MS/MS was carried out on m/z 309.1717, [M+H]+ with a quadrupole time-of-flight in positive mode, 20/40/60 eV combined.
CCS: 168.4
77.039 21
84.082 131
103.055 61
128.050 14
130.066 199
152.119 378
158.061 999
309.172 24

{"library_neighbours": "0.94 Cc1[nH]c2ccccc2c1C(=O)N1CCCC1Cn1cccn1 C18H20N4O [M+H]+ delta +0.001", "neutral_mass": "308.1637", "formula": "C18H20N4O", "fragments": "158.061 C10H8NO+; 152.119 C8H14N3+; 130.066 C9H8N+; 84.082 C5H10N+", "groups": "amide, benzene ring, indole, piperidine, pyrazole", "name": "2-methyl-3-[3-(1H-pyrazol-1-yl)piperidine-1-carbonyl]-1H-indole", "smiles": "Cc1[nH]c2ccccc2c1C(=O)N1CCCC(n2cccn2)C1"}
